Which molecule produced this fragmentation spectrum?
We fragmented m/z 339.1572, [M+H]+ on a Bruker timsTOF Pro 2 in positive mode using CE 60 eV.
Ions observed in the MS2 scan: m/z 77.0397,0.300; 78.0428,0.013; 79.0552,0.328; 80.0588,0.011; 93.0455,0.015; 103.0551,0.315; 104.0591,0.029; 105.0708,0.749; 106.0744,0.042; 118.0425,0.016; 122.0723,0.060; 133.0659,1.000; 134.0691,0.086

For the [M+H]+ case the neutral comes to 339.1572 - 1.0073 = 338.1499 Da.
formula_candidates=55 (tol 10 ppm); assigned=C17H18N6O2; error=+2.4 ppm; rdbe=12
Fragment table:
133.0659 C9H9O+, loss of C8H10N6O
105.0708 C8H9+, loss of C9H10N6O2
103.0551 C8H7+, loss of C9H12N6O2
79.0552 C6H7+, loss of C11H12N6O2
77.0397 C6H5+, loss of C11H14N6O2; phenyl
The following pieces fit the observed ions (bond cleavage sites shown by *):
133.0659 *Cc1cccc2c1OCC2
Verdict: Cc1c(C(=O)NCc2cccc3c2OCC3)nnn1-c1ccn(C)n1 (formula C17H18N6O2).
